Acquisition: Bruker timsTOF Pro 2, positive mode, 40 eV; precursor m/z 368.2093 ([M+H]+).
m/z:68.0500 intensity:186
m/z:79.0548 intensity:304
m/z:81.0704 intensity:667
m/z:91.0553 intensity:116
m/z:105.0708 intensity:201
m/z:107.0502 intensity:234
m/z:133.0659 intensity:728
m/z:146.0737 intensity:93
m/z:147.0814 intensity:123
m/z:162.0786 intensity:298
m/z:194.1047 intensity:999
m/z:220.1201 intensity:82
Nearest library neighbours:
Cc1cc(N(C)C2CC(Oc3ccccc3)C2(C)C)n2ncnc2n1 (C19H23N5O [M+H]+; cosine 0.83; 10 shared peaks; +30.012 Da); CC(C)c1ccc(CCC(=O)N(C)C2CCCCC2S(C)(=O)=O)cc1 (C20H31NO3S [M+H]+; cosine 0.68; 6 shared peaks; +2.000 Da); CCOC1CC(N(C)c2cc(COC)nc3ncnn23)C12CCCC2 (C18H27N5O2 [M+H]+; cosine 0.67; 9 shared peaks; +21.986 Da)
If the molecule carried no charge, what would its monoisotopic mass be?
367.2008
Possible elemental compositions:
C18H30N3O3P (-1.2 ppm), C20H25N5O2 (+3.3 ppm), C15H26ClN9 (+5.6 ppm), C18H35Cl2NO2 (-6.7 ppm), C17H26F5N3 (-7.3 ppm); 35 CHNOPSFCl formulas within 10 ppm
Elemental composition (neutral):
C20H25N5O2
Assign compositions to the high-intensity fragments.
194.1047 C8H12N5O+; 162.0786 C7H8N5+; 133.0659 C9H9O+; 81.0704 C6H9+; 79.0548 C6H7+
Neutral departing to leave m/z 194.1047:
C12H14O
Proposed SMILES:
COCc1cc(N(C)C2CC(Oc3ccccc3)C2(C)C)n2ncnc2n1
Assigned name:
N-(2,2-dimethyl-3-phenoxycyclobutyl)-5-(methoxymethyl)-N-methyl-[1,2,4]triazolo[1,5-a]pyrimidin-7-amine
